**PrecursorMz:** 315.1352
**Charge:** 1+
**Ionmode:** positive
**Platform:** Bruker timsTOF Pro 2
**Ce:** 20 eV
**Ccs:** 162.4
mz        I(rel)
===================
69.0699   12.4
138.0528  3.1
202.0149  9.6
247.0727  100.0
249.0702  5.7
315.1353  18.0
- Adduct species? [M+H]+
- Anyone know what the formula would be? C12H21F3N2O2S
- Proposed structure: CC(C)=CCN1CC(C(F)(F)F)C(S(=O)(=O)N(C)C)C1
